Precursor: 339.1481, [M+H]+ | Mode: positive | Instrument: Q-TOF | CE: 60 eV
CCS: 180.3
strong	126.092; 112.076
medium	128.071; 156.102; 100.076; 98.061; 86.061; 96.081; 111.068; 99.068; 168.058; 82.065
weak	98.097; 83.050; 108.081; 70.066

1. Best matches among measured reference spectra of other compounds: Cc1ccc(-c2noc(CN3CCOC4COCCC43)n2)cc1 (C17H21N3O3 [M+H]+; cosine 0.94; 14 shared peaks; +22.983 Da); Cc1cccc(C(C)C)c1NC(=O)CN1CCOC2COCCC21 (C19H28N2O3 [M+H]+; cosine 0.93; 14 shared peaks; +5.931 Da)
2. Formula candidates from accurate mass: C10H23ClN8OS (+1.2 ppm), C17H23ClN2O3 (+3.3 ppm), C20H19FN2O2 (-6.6 ppm); 54 CHNOPSFCl formulas within 10 ppm
3. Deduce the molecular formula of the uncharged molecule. C17H23ClN2O3
4. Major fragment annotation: 128.071 C6H10NO2+; 126.092 C7H12NO+; 112.076 C6H10NO+
5. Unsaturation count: 7
6. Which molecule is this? rac-2-[(4aR,8aR)-octahydropyrano[3,4-b][1,4]oxazin-1-yl]-N-(2-chloro-4,6-dimethylphenyl)acetamide
7. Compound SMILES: Cc1cc(C)c(NC(=O)CN2CCOC3COCCC32)c(Cl)c1
